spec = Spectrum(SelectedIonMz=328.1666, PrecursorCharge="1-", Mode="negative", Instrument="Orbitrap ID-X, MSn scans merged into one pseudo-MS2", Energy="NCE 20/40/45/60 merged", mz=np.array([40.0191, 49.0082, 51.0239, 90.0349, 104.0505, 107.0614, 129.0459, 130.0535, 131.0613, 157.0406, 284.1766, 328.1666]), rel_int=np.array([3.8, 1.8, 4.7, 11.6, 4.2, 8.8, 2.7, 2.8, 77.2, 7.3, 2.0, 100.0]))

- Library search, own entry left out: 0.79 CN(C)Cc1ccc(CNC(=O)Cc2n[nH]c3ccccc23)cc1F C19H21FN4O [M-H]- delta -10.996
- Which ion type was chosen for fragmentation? [M-H]-
- Mass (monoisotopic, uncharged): 329.1739
- Which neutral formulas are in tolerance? C18H23N3O3 (-0.2 ppm), C10H25ClFN7O2 (-1.1 ppm), C15H27ClF3NO (+1.7 ppm), C13H24ClN7O (+2.4 ppm), C13H26F3N3OS (-3.0 ppm); 16 CHNOPSFCl formulas within 5 ppm
- Which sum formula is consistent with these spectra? C18H23N3O3
- Formula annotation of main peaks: 157.0406 C9H5N2O-; 131.0613 C8H7N2-; 90.0349 C6H4N-; 51.0239 C4H3-; 40.0191 C2H2N-
- Precursor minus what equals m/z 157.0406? C9H17NO2
- Note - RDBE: 9
- SMILES: Cc1cccc2nc(C(=O)N3CCCC(C(C)(C)C(=O)O)C3)cn12
- Give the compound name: 2-methyl-2-(1-{5-methylimidazo[1,2-a]pyridine-2-carbonyl}piperidin-3-yl)propanoic acid
